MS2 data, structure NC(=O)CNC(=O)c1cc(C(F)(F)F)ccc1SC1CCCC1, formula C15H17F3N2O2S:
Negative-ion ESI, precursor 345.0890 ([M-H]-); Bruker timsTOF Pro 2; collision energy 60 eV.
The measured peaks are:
major: m/z 136.9873 / 145.0274 [C7H4F3-] / 175.9918 [C7H3F3S-] / 176.9997 [C7H4F3S-]
moderate: m/z 97.0117 / 99.0203 [C3H3N2O2-] / 99.0276 [C5H7S-] / 184.0382 [C9H5F3N-]
